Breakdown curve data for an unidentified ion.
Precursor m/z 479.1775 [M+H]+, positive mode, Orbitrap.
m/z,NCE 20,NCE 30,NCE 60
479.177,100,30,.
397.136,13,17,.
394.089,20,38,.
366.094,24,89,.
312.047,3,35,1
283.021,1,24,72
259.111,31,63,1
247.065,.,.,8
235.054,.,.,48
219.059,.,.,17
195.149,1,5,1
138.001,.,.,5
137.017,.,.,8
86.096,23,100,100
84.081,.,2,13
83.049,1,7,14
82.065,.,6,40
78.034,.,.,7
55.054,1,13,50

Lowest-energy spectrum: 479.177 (C22H31N4O4S2+) on top. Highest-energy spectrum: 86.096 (C5H12N+) on top.
1. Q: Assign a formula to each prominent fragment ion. 397.136 C17H25N4O3S2+, 394.089 C17H20N3O4S2+, 366.094 C16H20N3O3S2+, 312.047 C12H14N3O3S2+, 259.111 C11H19N2O3S+, 219.059 C11H11N2OS+, 86.096 C5H12N+, 84.081 C5H10N+
2. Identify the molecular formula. C22H30N4O4S2
3. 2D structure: Cc1sc(-c2noc(C3CCC3)n2)cc1S(=O)(=O)N1CCC(C(=O)N2CCCCC2)CC1
4. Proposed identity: 1-{[5-(5-CYCLOBUTYL-1,2,4-OXADIAZOL-3-YL)-2-METHYLTHIOPHEN-3-YL]SULFONYL}-4-(PIPERIDINE-1-CARBONYL)PIPERIDINE
